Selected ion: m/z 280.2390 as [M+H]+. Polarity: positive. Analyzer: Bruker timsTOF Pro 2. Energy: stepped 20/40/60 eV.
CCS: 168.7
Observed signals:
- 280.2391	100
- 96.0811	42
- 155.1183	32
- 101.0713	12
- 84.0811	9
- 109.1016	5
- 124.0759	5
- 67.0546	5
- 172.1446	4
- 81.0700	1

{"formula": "C16H29N3O", "smiles": "CNC(=O)CN1CCC(NC2CCC3CCC2C3)CC1"}
